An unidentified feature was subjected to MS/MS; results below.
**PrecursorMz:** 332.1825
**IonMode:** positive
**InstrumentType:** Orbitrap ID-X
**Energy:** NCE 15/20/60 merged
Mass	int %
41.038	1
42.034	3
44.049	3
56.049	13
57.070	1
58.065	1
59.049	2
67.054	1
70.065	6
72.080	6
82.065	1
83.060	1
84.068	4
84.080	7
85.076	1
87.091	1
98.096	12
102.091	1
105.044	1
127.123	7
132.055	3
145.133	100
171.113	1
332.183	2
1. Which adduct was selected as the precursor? [M+H]+
2. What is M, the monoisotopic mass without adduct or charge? 331.1757
3. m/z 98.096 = C6H12N+
4. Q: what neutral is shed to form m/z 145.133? C8H5N5O
5. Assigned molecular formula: C15H21N7O2
6. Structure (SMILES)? CC(O)CN1CCN(C(=O)Nc2ccc(-n3cnnn3)cc2)CC1
